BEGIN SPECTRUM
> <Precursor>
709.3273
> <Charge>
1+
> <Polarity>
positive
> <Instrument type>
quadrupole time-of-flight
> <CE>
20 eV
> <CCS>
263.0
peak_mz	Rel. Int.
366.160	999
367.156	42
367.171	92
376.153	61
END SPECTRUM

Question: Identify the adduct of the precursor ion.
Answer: [2M+Na]+
Question: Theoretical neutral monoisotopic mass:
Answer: 343.1696
Question: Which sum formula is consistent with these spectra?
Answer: C19H22FN3O2
